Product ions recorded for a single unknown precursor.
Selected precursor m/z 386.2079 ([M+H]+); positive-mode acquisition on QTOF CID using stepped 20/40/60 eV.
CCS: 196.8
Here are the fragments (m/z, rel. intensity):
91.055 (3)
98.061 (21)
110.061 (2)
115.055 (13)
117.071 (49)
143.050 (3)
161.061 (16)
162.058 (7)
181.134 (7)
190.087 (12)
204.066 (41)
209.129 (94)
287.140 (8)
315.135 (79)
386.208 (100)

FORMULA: C21H27N3O4
SMILES: O=C(O)c1cccc2c1CCN(C(=O)C1CCCN(C(=O)N3CCCC3)C1)C2
